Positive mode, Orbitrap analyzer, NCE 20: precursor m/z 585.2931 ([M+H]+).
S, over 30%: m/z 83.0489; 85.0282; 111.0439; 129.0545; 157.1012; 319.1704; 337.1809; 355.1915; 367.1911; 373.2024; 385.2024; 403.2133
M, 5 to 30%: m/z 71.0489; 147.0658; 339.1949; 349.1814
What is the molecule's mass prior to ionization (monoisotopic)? 584.2833. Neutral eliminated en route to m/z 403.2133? C6H14O6. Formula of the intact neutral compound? C29H44O12. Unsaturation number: 8. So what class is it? Lipids and lipid-like molecules > Steroids and steroid derivatives > Steroid lactones. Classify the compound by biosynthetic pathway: Terpenoids > Steroids > Cardenolides. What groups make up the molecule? lactone; alcohol; glycoside; steroid-type tetracycle. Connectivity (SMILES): CC1OC(OC2CC(O)C3(CO)C4C(O)CC5(C)C(C6=CC(=O)OC6)CCC5(O)C4CCC3(O)C2)C(O)C(O)C1O. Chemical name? ouabain.
